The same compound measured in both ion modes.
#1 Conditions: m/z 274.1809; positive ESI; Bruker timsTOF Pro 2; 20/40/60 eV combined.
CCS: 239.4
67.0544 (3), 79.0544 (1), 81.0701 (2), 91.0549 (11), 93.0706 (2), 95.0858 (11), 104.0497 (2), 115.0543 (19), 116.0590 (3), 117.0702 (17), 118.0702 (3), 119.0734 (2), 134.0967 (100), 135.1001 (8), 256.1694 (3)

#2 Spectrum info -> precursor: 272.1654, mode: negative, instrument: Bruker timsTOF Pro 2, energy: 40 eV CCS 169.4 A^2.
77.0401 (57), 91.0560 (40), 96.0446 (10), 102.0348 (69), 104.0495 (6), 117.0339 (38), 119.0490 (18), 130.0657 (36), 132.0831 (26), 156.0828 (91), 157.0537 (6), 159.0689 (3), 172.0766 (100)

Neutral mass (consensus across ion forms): 273.1736 from 274.1809 as [M+H]+; 273.1727 from 272.1654 as [M-H]-
FORMULA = C17H23NO2
FRAGMENTS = from the [M+H]+ precursor, 134.0967 C9H12N+, 117.0702 C9H9+, 115.0543 C9H7+, 95.0858 C7H11+, 91.0549 C7H7+
SMILES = c1(C2(NC(=O)CC3(O)CCCCC3)CC2)ccccc1
